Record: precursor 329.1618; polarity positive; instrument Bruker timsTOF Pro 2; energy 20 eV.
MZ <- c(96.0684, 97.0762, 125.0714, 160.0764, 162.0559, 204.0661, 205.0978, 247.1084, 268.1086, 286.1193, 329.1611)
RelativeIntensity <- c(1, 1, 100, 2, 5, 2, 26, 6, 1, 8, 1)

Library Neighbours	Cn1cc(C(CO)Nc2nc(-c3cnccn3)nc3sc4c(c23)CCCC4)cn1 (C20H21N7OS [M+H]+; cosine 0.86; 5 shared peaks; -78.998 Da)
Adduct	[M+H]+
Candidate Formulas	C12H23F3N4OS (+0.2 ppm), C15H25N2O4P (-2.0 ppm), C17H20N4O3 (+3.0 ppm), C9H24N6O5S (+5.0 ppm); 42 CHNOPSFCl formulas within 10 ppm
Formula	C17H20N4O3
Fragments	286.1193 C15H16N3O3+, 247.1084 C13H15N2O3+, 205.0978 C11H13N2O2+, 162.0559 C9H8NO2+, 125.0714 C6H9N2O+
Groups	amide; lactam; alcohol; benzene ring; pyrazole
Smiles	CN1CC(C(=O)NC(CO)c2cnn(C)c2)c2ccccc2C1=O
